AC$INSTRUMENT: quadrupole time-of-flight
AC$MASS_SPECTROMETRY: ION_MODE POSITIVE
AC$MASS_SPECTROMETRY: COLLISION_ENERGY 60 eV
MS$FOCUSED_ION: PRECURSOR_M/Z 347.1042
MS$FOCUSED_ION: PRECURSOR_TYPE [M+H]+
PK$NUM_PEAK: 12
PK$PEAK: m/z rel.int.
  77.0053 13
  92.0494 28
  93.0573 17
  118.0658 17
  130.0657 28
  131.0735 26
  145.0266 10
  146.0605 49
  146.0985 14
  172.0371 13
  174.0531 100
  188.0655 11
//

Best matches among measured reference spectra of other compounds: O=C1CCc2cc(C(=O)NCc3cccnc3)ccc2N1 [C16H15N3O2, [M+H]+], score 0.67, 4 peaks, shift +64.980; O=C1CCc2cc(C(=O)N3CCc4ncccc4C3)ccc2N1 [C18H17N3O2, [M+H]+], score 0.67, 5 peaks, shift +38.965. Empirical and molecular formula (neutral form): C15H17F3N2O2S. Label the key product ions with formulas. 146.0605 C9H8NO+, 131.0735 C9H9N+, 130.0657 C9H8N+, 93.0573 C6H7N+, 92.0494 C6H6N+. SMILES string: O=C1C(N2CCS(=O)CC2)CCN1c1ccc(C(F)(F)F)cc1.
